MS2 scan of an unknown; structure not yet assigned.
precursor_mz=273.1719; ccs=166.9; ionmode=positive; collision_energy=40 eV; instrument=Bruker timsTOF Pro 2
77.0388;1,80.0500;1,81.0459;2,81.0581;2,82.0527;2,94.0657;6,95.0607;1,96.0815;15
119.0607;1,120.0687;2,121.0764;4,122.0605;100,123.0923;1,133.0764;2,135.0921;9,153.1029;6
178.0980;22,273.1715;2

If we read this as [M+H]+, the neutral should be 273.1719 - 1.0073 = 272.1646 Da.
The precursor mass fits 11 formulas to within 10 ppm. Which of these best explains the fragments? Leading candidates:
C12H21FN4O2 -0.8 ppm, 76%
C13H25N2O2P -2.7 ppm, 76%
C15H20N4O +3.4 ppm, 89%
C8H17FN10 +9.0 ppm, 17%
C12H24N4OS -9.0 ppm, 75%
Top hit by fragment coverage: C15H20N4O [+3.4 ppm, RDBE 8]
Fragment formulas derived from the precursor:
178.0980 C9H12N3O+, loss of C6H9N
153.1029 C8H13N2O+, loss of C7H8N2
135.0921 C8H11N2+, loss of C7H10N2O
122.0605 C7H8NO+, loss of C8H13N3
96.0815 C6H10N+, loss of C9H11N3O
Parts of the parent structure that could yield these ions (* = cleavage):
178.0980 *C(=O)NCC1CCc2nccn2C1
153.1029 *CNC(=O)c1ccc(C)n1C
135.0921 *CC1CCc2nccn2C1
122.0605 *C(=O)c1ccc(C)n1C
The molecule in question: N-({5H,6H,7H,8H-imidazo[1,2-a]pyridin-6-yl}methyl)-1,5-dimethyl-1H-pyrrole-2-carboxamide (C15H20N4O), SMILES Cc1ccc(C(=O)NCC2CCc3nccn3C2)n1C.
